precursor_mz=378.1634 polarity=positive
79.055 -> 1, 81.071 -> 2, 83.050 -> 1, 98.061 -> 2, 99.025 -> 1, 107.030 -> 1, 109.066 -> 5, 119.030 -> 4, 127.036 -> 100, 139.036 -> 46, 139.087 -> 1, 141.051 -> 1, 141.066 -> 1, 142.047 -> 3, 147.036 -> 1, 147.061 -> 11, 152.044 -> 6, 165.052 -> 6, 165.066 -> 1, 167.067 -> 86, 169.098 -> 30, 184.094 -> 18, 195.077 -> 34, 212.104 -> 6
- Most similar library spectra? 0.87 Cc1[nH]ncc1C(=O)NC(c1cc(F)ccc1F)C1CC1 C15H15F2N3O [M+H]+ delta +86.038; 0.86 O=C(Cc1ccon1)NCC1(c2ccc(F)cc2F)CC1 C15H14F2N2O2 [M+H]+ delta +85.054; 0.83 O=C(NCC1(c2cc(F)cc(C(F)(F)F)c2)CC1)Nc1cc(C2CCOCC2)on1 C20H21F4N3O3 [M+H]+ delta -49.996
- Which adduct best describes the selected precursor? [M+H]+
- Elemental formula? C19H21F2N3O3
- Identify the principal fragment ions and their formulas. 167.067 C10H9F2+; 139.036 C8H5F2+; 127.036 C7H5F2+
- Give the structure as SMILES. O=C(NCC1(c2ccc(F)cc2F)CC1)Nc1cc(C2CCOCC2)on1
- Which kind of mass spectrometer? Bruker timsTOF Pro 2
- Energy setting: 40 eV
- CCS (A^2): 192.3
